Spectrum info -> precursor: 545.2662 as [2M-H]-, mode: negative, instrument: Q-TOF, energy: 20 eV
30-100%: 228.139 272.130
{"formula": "C16H19NO3", "fragments": "272.130 C16H18NO3-, 228.139 C15H18NO-", "name": "2-{3-[2-(cyclopent-2-en-1-yl)acetamido]phenyl}propanoic acid", "smiles": "CC(C(=O)O)c1cccc(NC(=O)CC2C=CCC2)c1"}
